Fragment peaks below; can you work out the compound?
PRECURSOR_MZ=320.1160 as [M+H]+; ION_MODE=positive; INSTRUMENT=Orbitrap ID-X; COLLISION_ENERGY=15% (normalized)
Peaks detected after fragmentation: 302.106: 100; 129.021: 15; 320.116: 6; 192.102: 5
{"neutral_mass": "319.1088", "precursor_ion": "C16H19ClN3O2+", "fragments": "302.106 C16H17ClN3O+; 192.102 C11H14NO2+; 129.021 C5H6ClN2+", "neutral_losses": "H2O (water) to 302.106", "formula": "C16H18ClN3O2", "rdbe": "9", "groups": "amide; pyridine; aryl chloride", "smiles": "O=C(CC1(n2cccc2)CCOCC1)Nc1ccc(Cl)cn1"}
